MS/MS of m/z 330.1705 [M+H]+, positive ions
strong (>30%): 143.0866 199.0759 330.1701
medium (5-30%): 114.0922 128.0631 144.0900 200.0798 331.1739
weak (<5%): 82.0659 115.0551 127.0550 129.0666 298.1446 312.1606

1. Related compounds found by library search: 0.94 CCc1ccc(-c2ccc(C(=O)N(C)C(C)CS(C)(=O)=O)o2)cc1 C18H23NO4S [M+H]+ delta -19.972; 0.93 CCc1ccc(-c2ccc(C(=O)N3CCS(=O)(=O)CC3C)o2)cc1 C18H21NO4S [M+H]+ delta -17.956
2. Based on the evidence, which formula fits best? C19H23NO4
3. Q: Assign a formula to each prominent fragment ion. 199.0759 C13H11O2+, 143.0866 C11H11+, 128.0631 C10H8+
4. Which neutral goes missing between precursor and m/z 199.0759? C6H13NO2
5. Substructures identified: amide; alcohol; methoxy; benzene ring; pyrrolidine; furan
6. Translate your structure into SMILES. CCc1ccc(-c2ccc(C(=O)N3CC(OC)CC3CO)o2)cc1
7. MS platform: Bruker timsTOF Pro 2
8. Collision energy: 20/40/60 eV combined
9. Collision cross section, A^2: 182.8
